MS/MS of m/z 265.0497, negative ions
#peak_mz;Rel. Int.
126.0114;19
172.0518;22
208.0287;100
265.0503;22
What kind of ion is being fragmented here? [M-H]-. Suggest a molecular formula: C11H11ClN4O2. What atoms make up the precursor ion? C11H10ClN4O2-. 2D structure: N(C(=O)Cn1cnn(C)c1=O)c1ccccc1Cl. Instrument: Bruker timsTOF Pro 2. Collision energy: 20 eV. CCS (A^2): 157.6.
